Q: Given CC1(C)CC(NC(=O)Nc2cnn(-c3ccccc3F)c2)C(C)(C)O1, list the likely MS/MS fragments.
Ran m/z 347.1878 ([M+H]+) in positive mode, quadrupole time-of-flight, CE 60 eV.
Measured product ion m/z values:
strong [above 30% of base peak]: 122.041 124.057 129.046 134.041 149.052 161.052 [C9H6FN2+] 204.057 [C10H7FN3O+]
medium [5-30%]: 95.030 [C6H4F+] 97.046 [C6H6F+] 102.034 107.030 130.044 131.061 141.046 151.067 156.056 157.040 176.063 [C9H7FN3+] 184.052 186.047 [C10H5FN3+]
